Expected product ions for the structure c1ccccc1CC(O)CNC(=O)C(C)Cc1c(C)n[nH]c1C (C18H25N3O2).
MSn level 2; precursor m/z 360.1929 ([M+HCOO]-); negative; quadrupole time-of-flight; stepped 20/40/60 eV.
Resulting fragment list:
m/z 114.055 10 "C5H8NO2-", 163.086 3 "C9H11N2O-", 188.109 5 "C12H14NO-", 222.125 100 "C11H16N3O2-", 296.177 32 "C18H22N3O-", 314.188 57 "C18H24N3O2-"
CCS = 186.7
